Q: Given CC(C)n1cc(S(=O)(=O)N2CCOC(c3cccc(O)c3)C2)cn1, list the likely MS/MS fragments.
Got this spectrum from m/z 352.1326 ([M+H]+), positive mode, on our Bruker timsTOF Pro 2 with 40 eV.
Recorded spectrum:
large (30-100%): [130.9919,148.0764,179.0948]
medium (5-30%): [127.0548,135.0687,136.0761,145.0653,146.0607,162.0919,173.0389,174.0339,180.1022]
CCS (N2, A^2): 177.6
